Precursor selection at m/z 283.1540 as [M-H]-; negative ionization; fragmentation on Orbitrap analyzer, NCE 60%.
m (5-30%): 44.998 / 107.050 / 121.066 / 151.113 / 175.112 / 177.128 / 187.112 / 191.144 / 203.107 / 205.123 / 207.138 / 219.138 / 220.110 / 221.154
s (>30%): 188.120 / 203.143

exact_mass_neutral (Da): 284.1624. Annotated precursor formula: C15H23O5-. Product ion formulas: 203.143 C14H19O-, 203.107 C13H15O2-, 188.120 C13H16O-. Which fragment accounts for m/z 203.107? C13H15O2-. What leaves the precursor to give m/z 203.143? CH4O4. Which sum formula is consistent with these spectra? C15H24O5. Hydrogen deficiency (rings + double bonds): 4. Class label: Hydroxy acids and derivatives / Alpha hydroxy acids and derivatives. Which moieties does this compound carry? carboxylic acid; alcohol. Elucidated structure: CC1(C)CCCC2(C)C1C(O)C=C(CO)C2(O)C(=O)O.
